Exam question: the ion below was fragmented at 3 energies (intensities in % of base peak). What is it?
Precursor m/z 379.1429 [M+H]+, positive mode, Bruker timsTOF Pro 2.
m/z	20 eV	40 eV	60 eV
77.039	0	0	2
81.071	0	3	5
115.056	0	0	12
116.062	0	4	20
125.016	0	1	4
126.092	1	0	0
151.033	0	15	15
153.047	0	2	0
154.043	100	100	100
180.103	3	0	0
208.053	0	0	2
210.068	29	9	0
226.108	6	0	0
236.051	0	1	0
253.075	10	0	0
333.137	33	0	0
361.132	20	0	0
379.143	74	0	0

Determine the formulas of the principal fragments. 361.132 C19H22ClN2O3+, 333.137 C18H22ClN2O2+, 253.075 C12H14ClN2O2+, 210.068 C11H13ClNO+, 154.043 C8H9ClN+, 116.062 C9H8+, 115.056 C9H7+
Which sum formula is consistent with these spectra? C19H23ClN2O4
Can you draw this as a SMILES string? CN1C(=O)CC(C(=O)NC2CCC(C(=O)O)CC2)C1c1cccc(Cl)c1
